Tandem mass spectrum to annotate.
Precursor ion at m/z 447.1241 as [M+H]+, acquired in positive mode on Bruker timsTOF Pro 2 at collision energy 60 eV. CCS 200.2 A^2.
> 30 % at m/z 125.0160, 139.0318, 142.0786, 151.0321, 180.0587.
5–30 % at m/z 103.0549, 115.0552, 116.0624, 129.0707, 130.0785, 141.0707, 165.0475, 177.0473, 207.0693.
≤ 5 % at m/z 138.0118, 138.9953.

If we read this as [M+H]+, the neutral should be 447.1241 - 1.0073 = 446.1168 Da.
Mass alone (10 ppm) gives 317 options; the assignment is C23H24Cl2N2O3, error +1.0 ppm, RDBE 12.
Formulas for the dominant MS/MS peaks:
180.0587 C10H11ClN+, loss of C13H14ClNO3
165.0475 C10H10Cl+, loss of C13H15ClN2O3
151.0321 C9H8Cl+, loss of C14H17ClN2O3
142.0786 C11H10+, loss of C12H15Cl2N2O3
139.0318 C8H8Cl+, loss of C15H17ClN2O3
130.0785 C10H10+, loss of C13H15Cl2N2O3
125.0160 C7H6Cl+, loss of C16H19ClN2O3; chlorobenzyl
115.0552 C9H7+, loss of C14H18Cl2N2O3
103.0549 C8H7+, loss of C15H18Cl2N2O3
Verdict: N(C(=O)C1(c2ccccc2Cl)CCOCC1)C1CCCN(c2ccccc2Cl)C1=O (formula C23H24Cl2N2O3).
